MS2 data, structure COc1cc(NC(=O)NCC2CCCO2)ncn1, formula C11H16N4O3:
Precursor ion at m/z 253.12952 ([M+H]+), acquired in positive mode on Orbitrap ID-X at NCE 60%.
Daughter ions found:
ProductMz|I [%]|ion
42.03372|23|C2H4N+
43.01774|10|C2H3O+
55.05408|5|C4H7+
56.04931|7|C3H6N+
57.06970|10|C4H9+
59.06018|22|C2H7N2+
67.05401|19|C5H7+
68.01286|46|C3H2NO+
83.04889|4|C5H7O+
84.08061|5|C5H10N+
85.03946|100|C3H5N2O+
85.06451|16|C5H9O+
102.09124|4|C5H12NO+
111.01882|71|
126.06617|57|C5H8N3O+
152.04561|31|C6H6N3O2+
